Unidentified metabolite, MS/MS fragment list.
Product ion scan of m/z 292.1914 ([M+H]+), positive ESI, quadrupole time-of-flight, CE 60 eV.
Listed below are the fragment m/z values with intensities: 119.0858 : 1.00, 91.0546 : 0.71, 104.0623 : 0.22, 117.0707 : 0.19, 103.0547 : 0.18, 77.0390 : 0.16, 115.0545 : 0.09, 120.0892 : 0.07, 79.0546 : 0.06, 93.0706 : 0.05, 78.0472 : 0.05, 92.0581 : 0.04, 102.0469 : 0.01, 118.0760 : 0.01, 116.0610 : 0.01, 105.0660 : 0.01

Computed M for [M+H]+: 292.1914 - 1.0073 = 291.1841
Of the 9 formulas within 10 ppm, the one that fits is C17H25NO3 (+2.3 ppm, RDBE 6).
Annotated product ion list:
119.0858 C9H11+, loss of C8H15NO3
117.0707 C9H9+, loss of C8H17NO3
115.0545 C9H7+, loss of C8H19NO3
104.0623 C8H8+, loss of C9H18NO3
103.0547 C8H7+, loss of C9H19NO3
91.0546 C7H7+, loss of C10H19NO3; benzyl/tropylium
77.0390 C6H5+, loss of C11H21NO3; phenyl
Compound: methyl 2-{1-[(3,4-dimethylphenyl)methyl]piperidin-4-yl}-2-hydroxyacetate. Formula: C17H25NO3. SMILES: COC(=O)C(O)C1CCN(Cc2ccc(C)c(C)c2)CC1.
